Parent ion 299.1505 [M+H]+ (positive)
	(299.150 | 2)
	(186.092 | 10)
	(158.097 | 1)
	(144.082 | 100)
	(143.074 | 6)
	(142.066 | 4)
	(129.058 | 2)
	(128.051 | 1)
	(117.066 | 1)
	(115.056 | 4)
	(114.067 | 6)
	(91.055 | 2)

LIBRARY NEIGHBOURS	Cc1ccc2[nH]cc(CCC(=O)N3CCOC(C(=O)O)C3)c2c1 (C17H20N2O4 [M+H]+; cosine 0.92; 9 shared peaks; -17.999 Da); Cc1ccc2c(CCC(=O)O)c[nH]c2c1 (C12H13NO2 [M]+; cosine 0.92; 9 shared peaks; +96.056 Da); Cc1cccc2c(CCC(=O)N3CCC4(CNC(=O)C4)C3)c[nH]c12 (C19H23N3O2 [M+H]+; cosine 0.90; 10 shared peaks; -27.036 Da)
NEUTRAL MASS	298.1430
CANDIDATE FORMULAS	C16H18N4O2 (+0.8 ppm), C13H22ClF3N2 (+2.9 ppm), C15H23ClN2O2 (-5.3 ppm), C9H23FN6S2 (+7.6 ppm); 29 CHNOPSFCl formulas within 10 ppm
FORMULA	C16H18N4O2
FRAGMENTS	186.092 C12H12NO+, 144.082 C10H10N+, 143.074 C10H9N+
SMILES	N(C(=O)CCc1c[nH]c2c(C)cccc12)C(C)c1ncon1
INSTRUMENT	Bruker timsTOF Pro 2
COLLISION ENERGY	stepped 20/40/60 eV
CCS	164.2
